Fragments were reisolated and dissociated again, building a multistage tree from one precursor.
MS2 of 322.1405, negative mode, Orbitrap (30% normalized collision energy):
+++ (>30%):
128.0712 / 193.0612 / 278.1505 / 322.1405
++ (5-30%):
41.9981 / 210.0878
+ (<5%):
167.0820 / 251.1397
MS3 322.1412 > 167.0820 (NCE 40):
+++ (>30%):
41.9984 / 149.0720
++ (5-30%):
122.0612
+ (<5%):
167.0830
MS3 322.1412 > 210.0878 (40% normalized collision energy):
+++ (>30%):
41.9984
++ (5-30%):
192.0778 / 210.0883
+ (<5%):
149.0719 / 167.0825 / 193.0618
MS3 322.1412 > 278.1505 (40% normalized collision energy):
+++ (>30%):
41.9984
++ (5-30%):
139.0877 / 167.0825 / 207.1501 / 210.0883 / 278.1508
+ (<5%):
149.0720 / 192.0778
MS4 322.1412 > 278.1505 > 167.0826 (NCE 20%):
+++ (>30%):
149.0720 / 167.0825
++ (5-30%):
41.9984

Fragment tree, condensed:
C15H20N3O5- -(C7H9NO3)-> C8H11N2O2-
C15H20N3O5- -(C6H8O2)-> C9H12N3O3-
C15H20N3O5- -(CO2)-> C14H20N3O3- -(C6H9NO)-> C8H11N2O2-
ADDUCT	[M-H]-
FORMULA	C15H21N3O5
SMILES	CC1(C(=O)O)CCN(C(=O)C2CCC3(CC2)NC(=O)NC3=O)C1
